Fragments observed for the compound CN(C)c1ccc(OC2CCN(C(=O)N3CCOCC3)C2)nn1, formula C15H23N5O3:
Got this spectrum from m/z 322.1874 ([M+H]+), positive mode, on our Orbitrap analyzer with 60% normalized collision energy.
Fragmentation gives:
{mz[41.0384]=10.6 mz[42.0337]=9.1 mz[45.0333]=2.2 mz[68.0491]=11.1 mz[69.0332]=13.6 mz[70.0284]=100.0 mz[96.0441]=74.8 mz[114.0547]=85.7 mz[125.0582]=2.0 mz[125.0707]=2.5 mz[140.0817]=15.3 mz[183.1130]=12.2}
